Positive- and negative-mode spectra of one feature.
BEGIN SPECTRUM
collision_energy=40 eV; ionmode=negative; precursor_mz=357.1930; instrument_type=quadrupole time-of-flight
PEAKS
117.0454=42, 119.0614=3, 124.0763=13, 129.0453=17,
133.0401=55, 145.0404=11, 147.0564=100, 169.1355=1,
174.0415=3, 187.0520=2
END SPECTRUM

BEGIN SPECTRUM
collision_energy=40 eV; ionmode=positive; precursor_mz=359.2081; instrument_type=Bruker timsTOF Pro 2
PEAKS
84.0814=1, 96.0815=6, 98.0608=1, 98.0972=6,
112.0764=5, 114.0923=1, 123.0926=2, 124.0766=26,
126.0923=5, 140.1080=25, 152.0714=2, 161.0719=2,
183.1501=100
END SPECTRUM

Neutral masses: 358.2003 from 357.1930 as [M-H]-; 358.2008 from 359.2081 as [M+H]+.
Formula: C19H26N4O3
Fragments: from the [M-H]- precursor, 147.0564 C8H7N2O-, 133.0401 C7H5N2O-, 129.0453 C8H5N2-, 124.0763 C7H10NO-, 117.0454 C7H5N2-
Smiles: CCCNC(=O)C1CCCN(CC(=O)N2CC(=O)Nc3ccccc32)C1
